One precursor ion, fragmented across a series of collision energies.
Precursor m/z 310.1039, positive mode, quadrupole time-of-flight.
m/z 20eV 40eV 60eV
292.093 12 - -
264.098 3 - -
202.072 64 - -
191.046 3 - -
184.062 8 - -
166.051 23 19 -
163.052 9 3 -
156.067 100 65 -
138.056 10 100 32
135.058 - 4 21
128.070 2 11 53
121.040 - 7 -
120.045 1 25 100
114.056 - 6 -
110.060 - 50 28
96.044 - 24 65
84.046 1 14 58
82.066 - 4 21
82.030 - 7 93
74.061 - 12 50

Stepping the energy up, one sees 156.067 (C7H10NO3+) lose its lead to 120.045 (C7H6NO+).
Question: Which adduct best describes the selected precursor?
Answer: [M+H]+
Question: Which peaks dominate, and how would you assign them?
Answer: 292.093 C13H14N3O5+, 156.067 C7H10NO3+, 138.056 C7H8NO2+, 128.070 C6H10NO2+, 120.045 C7H6NO+, 110.060 C6H8NO+, 96.044 C5H6NO+, 84.046 C4H6NO+
Question: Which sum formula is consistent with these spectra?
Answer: C13H15N3O6
Question: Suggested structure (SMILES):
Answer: CC(O)(CNC(=O)CCc1nc(-c2ccco2)no1)C(=O)O
